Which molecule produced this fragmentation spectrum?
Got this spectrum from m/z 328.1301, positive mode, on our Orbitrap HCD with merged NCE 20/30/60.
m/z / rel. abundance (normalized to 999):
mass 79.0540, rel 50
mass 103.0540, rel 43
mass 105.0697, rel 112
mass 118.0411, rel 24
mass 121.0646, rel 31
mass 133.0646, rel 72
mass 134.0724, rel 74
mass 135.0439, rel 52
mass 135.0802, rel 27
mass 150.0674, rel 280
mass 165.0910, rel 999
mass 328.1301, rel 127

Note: [M+H]+ assumed; M = 328.1301 - 1.0073 = 327.1228 Da.
How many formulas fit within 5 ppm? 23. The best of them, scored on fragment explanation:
C14H18FN3O5 -0.7 ppm, 100%
C10H17N9O2S +0.7 ppm, 100%
C17H17N3O4 +2.8 ppm, 100%
Fragment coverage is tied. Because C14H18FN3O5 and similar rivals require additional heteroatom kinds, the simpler C17H17N3O4 is chosen (+2.8 ppm; RDBE 11).
Assigned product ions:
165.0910 C10H13O2+, loss of C7H5N3O2
150.0674 C9H10O2+, loss of C8H8N3O2
135.0439 C8H7O2+, loss of C9H11N3O2
133.0646 C9H9O+, loss of C8H9N3O3
105.0697 C8H9+, loss of C9H9N3O4
103.0540 C8H7+, loss of C9H11N3O4
79.0540 C6H7+, loss of C11H11N3O4
Fragments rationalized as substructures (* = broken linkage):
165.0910 *CCc1ccc(OC)c(OC)c1
150.0674 *Cc1ccc(OC)c(OC)c1
135.0439 *c1ccc(OC)c(OC)c1
Solution: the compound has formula C17H17N3O4 and SMILES COc1ccc(CCn2c(=O)[nH]c3cccnc3c2=O)cc1OC.
